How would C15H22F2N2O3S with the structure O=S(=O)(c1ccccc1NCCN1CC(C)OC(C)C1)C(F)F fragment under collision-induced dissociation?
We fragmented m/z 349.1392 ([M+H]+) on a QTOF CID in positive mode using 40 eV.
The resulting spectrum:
dominant (> 30 %): [142.123 [C8H16NO+]]
intermediate (5–30 %): [84.081 [C5H10N+] / 124.113 [C8H14N+] / 119.074 / 98.097 [C6H12N+] / 100.076 [C5H10NO+] / 114.092 [C6H12NO+] / 124.022 / 96.082 [C6H10N+]]
minor (≤ 5 %): [104.050 / 234.040 [C9H10F2NO2S+] / 128.108 [C7H14NO+]]
